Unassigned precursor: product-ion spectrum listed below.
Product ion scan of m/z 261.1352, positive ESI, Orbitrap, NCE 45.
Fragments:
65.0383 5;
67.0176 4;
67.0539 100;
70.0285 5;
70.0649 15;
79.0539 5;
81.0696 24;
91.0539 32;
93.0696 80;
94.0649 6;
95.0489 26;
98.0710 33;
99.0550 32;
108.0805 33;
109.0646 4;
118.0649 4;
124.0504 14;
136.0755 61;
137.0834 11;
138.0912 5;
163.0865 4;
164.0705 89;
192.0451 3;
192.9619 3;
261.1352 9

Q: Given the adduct [M+H]+, what is the neutral mass? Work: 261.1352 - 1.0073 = 260.1279 Da.
Mass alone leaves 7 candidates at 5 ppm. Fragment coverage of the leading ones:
C10H17FN4O3 -2.1 ppm, 83%
C13H16N4O2 +2.3 ppm, 99%
C11H21N2O3P -4.1 ppm, 75%
C12H21ClN2O2 -4.7 ppm, 59%
Preferred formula C13H16N4O2 -- +2.3 ppm, RDBE 8, strongest fragment support.
Diagnostic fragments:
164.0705 C9H10NO2+, loss of C4H7N3
138.0912 C8H12NO+, loss of C5H5N3O
137.0834 C8H11NO+, loss of C5H6N3O
136.0755 C8H10NO+, loss of C5H7N3O
124.0504 C5H6N3O+, loss of C8H11NO
118.0649 C8H8N+, loss of C5H9N3O2
108.0805 C7H10N+, loss of C6H7N3O2
98.0710 C4H8N3+, loss of C9H9NO2
94.0649 C6H8N+, loss of C7H9N3O2
So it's CC(C)c1cc(C(=O)Nc2ccnn2C)cc(=O)[nH]1, which fits C13H16N4O2.
